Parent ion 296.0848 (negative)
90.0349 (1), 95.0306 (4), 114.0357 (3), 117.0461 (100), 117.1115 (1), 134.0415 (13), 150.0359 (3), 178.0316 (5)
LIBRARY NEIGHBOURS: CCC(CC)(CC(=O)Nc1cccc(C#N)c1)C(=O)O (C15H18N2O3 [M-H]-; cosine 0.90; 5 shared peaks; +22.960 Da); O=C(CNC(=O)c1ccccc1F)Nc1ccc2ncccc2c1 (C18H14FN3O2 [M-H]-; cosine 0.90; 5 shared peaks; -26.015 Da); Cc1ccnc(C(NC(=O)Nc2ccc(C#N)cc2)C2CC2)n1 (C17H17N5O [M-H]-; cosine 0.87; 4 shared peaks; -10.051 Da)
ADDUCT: [M-H]-
FORMULA: C16H12FN3O2
FRAGMENTS: 178.0316 C9H5FNO2-; 134.0415 C8H5FN-; 117.0461 C7H5N2-
SMILES: N#Cc1cccc(NC(=O)CNC(=O)c2ccc(F)cc2)c1
INSTRUMENT: Bruker timsTOF Pro 2
COLLISION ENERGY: 40 eV
CCS: 170.4
